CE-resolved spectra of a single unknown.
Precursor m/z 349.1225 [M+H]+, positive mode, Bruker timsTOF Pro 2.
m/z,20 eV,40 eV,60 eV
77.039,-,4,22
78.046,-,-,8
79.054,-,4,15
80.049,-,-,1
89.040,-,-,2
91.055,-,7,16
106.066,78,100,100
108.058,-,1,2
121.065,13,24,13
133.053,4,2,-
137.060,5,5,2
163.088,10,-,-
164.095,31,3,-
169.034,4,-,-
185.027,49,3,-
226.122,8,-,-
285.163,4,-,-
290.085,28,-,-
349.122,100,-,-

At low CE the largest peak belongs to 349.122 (C17H21N2O4S+); by high CE, 106.066 (C7H8N+) is largest.
Question: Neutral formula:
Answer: C17H20N2O4S
Question: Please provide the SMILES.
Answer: CNC(=O)Cc1ccc(NS(=O)(=O)c2ccc(OC)cc2C)cc1
